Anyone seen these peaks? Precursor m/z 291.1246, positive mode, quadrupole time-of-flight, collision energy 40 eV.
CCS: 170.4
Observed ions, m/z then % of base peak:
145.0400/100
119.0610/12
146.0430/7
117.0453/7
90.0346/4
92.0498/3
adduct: [M+H]+
formula: C17H14N4O
smiles: Cn1ccc2ccc(NC(=O)c3cnn4ccccc34)cc21
